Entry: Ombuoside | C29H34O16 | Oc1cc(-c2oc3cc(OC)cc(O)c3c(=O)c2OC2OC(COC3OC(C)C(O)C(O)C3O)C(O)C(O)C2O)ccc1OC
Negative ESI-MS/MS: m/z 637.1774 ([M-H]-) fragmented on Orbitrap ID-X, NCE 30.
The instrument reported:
314.042:17 329.066:100
